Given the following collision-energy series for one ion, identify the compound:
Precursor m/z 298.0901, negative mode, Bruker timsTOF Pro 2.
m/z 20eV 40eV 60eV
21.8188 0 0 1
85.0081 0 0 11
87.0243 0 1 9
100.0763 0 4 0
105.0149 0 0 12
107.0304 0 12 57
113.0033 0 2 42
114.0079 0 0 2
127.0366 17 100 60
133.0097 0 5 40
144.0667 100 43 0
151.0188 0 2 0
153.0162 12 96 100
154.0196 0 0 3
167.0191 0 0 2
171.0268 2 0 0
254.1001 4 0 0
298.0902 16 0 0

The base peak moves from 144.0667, C6H10NO3-, at the lowest energy to 153.0162, C8H3F2O-, at the highest.
- By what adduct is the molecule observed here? [M-H]-
- Give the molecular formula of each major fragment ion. 153.0162 C8H3F2O-; 144.0667 C6H10NO3-; 133.0097 C8H2FO-; 127.0366 C7H5F2-; 113.0033 C8HO-; 107.0304 C7H4F-; 105.0149 C7H2F-; 85.0081 C7H-
- Formula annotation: C14H15F2NO4
- Structure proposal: O=C(O)CC1CN(C(=O)Cc2cc(F)ccc2F)CCO1
- Compound: 2-{4-[2-(2,5-difluorophenyl)acetyl]morpholin-2-yl}acetic acid
